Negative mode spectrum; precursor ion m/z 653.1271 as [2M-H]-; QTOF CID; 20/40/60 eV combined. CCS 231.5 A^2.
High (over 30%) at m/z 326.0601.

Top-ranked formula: C15H15ClFNO4
